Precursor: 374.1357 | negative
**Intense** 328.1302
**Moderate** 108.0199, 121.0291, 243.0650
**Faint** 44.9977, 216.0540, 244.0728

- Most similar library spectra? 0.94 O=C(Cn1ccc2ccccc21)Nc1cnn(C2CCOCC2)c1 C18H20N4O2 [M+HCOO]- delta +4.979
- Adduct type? [M+HCOO]-
- State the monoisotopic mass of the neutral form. 329.1376
- From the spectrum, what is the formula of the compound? C17H19N3O4
- Which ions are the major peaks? 328.1302 C17H18N3O4-, 121.0291 C7H5O2-, 108.0199 C4H2N3O-
- Identify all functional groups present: ester; amide; methoxy; benzene ring; pyrazole
- Structure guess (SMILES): COC(=O)c1ccc(C(=O)Nc2cnn(C3CCOCC3)c2)cc1
- Instrument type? Orbitrap ID-X
- Collision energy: NCE 15/20/60 merged
